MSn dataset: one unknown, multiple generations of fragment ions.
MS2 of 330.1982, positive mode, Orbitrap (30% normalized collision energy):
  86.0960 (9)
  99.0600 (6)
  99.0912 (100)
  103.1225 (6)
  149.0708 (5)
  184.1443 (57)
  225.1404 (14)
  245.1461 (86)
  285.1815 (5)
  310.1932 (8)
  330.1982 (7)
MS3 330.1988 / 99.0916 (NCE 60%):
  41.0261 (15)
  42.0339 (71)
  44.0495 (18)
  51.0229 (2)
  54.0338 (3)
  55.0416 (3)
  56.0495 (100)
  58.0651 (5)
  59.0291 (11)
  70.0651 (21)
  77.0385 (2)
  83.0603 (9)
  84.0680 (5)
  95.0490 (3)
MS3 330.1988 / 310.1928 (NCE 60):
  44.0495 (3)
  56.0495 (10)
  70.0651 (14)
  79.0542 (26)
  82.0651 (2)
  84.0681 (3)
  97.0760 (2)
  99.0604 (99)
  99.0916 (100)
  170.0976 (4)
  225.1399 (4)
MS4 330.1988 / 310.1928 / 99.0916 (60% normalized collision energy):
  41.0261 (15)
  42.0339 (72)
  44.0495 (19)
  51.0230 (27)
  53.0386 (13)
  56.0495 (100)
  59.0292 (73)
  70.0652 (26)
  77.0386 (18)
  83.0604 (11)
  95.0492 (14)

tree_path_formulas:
C16H26F2N3O2+, minus C11H15F2NO2 gives C5H11N2+
C16H26F2N3O2+, minus FH gives C16H25FN3O2+, minus C11H14FNO2 gives C5H11N2+
Q: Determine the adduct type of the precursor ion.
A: [M+H]+
Q: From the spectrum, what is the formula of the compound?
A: C16H25F2N3O2
Q: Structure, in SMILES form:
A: O=C(CN1CCN(C(=O)C2CCCC(F)(F)C2)CC1)NC1CC1
